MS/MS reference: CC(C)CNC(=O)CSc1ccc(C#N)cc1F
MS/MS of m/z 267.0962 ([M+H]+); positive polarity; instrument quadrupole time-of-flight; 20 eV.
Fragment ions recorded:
# MINOR [0-5%]
114.092 [C6H12NO+]
# MODERATE [5-30%]
74.097 [C4H12N+], 211.034 [C9H8FN2OS+]
# MAJOR [30-100%]
166.012 [C8H5FNS+], 267.096 [C13H16FN2OS+]
